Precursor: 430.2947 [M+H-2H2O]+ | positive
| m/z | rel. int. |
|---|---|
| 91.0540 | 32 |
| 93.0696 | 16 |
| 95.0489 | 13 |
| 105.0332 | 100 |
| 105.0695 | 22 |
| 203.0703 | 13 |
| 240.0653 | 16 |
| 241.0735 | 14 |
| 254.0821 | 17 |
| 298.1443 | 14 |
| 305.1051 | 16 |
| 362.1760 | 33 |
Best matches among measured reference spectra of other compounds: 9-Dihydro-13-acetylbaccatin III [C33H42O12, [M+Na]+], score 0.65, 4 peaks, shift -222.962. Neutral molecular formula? C26H43NO6. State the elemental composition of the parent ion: C26H40NO4+. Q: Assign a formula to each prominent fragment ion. 105.0695 C8H9+; 93.0696 C7H9+; 91.0540 C7H7+. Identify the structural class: Bile acids, alcohols and derivatives. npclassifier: Terpenoids > Steroids. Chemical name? Glycocholic acid. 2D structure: CC(CCC(=O)NCC(=O)O)C1CCC2C3C(O)CC4CC(O)CCC4(C)C3CC(O)C12C. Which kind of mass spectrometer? Orbitrap ID-X. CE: NCE 60.
